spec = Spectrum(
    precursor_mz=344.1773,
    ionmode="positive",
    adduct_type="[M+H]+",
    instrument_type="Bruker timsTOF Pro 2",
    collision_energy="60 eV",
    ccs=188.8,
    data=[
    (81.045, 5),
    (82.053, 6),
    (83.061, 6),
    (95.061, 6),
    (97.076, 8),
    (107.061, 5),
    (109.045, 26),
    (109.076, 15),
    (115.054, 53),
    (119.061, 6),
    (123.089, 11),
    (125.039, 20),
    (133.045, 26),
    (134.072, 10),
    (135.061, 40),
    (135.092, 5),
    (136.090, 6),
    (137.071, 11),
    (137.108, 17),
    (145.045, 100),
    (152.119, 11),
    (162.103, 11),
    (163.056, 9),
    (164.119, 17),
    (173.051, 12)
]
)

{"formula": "C19H22FN3O2", "smiles": "c1(C2CC2C(=O)NC2CCOC2c2nccn2CC)ccc(F)cc1"}
